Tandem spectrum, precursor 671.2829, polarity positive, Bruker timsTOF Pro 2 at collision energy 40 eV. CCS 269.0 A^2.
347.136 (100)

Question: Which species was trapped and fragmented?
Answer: [2M+Na]+
Question: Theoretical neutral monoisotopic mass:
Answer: 324.1474
Question: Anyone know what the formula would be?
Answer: C19H20N2O3
Question: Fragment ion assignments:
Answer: 347.136 C19H20N2NaO3+
